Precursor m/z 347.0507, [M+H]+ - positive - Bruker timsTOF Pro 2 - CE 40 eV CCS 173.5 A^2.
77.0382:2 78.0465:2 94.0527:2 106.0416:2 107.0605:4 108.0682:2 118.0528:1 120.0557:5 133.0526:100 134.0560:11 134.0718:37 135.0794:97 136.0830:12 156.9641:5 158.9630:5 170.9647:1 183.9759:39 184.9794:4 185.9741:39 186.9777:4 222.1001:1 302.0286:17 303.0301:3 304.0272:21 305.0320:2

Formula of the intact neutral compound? C15H15BrN4O
SMILES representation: NC(=O)C(c1ccc(Br)cc1)N1CCc2cncnc2C1
Putative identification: 2-(4-bromophenyl)-2-{5H,6H,7H,8H-pyrido[3,4-d]pyrimidin-7-yl}acetamide
